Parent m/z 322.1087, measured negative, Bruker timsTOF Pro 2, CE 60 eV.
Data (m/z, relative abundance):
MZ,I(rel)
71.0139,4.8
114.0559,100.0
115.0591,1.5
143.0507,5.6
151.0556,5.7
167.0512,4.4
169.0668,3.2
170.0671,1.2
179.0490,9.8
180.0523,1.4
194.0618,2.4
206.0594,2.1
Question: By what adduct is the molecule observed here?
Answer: [M-H]-
Question: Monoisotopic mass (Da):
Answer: 323.1158
Question: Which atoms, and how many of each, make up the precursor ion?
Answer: C19H16NO4-
Question: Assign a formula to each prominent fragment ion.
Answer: 179.0490 C13H7O-, 169.0668 C12H9O-, 167.0512 C12H7O-, 151.0556 C12H7-, 114.0559 C5H8NO2-, 71.0139 C3H3O2-
Question: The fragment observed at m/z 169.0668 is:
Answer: C12H9O-
Question: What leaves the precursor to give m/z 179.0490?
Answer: C6H9NO3
Question: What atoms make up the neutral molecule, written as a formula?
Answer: C19H17NO4
Question: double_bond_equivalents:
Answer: 12
Question: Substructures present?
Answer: carboxylic acid; amide; benzene ring; furan
Question: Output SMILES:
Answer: C1C(NC(=O)Cc2cc3c(ccc4ccccc43)o2)CC1C(=O)O
